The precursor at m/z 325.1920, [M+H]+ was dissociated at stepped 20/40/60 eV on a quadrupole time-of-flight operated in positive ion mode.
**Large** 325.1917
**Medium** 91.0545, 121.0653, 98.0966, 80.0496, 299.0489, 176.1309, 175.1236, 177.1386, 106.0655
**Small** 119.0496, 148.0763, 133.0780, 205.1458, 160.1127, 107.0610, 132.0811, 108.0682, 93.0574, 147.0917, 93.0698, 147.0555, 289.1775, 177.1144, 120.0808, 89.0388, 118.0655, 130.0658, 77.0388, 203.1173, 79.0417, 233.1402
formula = C20H24N2O2
smiles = COc1ccccc1CC(=O)N1CCCCCC1c1ccncc1
